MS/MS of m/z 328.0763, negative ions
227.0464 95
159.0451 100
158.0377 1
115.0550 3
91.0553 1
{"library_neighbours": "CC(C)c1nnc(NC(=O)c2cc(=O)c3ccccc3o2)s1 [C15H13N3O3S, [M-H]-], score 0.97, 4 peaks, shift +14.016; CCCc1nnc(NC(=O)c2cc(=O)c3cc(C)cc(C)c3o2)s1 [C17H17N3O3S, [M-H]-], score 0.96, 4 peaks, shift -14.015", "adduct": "[M-H]-", "candidate_formulas": "C16H15N3O3S (+0.5 ppm), C11H18F3N3OS2 (-2.3 ppm), C12H15N3O8 (-7.1 ppm), C11H21FNO5PS (-8.0 ppm); 70 CHNOPSFCl formulas within 10 ppm", "formula": "C16H15N3O3S", "precursor_ion": "C16H14N3O3S-", "fragments": "159.0451 C10H7O2-", "rdbe": "11", "smiles": "Cc1ccc2oc(C(=O)Nc3nnc(C(C)C)s3)cc(=O)c2c1", "instrument": "Bruker timsTOF Pro 2", "collision_energy": "40 eV", "ccs": "184.2"}
